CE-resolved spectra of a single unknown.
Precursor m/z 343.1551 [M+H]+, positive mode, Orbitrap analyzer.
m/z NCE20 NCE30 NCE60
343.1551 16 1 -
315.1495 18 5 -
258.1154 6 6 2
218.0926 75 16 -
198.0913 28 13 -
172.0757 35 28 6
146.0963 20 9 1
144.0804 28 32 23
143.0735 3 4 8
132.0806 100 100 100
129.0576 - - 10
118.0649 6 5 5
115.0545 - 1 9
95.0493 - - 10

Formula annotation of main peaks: 172.0757 C11H10NO+, 144.0804 C10H10N+. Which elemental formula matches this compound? C21H18N4O. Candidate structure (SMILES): CCc1c(C(=O)Nc2ccc3ccccc3c2)nnn1-c1ccccc1.
